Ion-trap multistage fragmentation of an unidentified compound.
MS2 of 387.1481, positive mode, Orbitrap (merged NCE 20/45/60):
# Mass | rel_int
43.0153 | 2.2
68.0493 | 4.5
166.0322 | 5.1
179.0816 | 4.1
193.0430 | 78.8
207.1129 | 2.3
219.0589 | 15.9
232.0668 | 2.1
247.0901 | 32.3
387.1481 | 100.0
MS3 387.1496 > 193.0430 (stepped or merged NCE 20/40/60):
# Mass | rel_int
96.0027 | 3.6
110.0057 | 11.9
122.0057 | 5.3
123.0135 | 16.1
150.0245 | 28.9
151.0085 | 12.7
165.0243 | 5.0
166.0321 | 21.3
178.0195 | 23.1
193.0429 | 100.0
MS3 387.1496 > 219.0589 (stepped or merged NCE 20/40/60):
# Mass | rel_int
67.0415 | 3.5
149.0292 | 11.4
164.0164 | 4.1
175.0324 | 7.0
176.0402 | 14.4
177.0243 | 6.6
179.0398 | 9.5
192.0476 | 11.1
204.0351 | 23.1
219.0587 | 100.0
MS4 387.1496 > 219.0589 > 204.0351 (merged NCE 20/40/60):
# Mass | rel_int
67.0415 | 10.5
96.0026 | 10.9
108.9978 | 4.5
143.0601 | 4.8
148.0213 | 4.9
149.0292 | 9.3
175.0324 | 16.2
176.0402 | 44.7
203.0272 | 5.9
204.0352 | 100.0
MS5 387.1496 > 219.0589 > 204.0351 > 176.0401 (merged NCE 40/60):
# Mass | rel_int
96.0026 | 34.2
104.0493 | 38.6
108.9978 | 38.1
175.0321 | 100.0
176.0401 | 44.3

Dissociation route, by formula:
C19H23N4O3S+ -(C10H14N2O2)-> C9H9N2OS+
C19H23N4O3S+ -(C8H12N2O2)-> C11H11N2OS+ -(CH3)-> C10H8N2OS+ -(CO)-> C9H8N2S+
Determine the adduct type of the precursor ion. [M+H]+
Write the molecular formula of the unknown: C19H22N4O3S
Identify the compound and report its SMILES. COc1ccc2sc(N3CCC(N4CC(=O)N(C5CC5)C4=O)CC3)nc2c1
